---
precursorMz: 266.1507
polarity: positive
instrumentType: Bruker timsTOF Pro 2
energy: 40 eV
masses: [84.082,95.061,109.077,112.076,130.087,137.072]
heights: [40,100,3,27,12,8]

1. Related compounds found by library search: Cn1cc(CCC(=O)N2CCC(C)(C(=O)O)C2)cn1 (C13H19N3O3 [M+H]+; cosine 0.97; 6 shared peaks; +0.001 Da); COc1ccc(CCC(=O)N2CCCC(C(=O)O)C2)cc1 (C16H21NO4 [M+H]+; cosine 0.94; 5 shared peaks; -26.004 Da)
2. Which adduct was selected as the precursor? [M+H]+
3. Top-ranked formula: C13H19N3O3
4. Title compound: 1-[3-(1-methyl-1H-pyrazol-4-yl)propanoyl]piperidine-3-carboxylic acid
5. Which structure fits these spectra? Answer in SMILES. Cn1cc(CCC(=O)N2CCCC(C(=O)O)C2)cn1
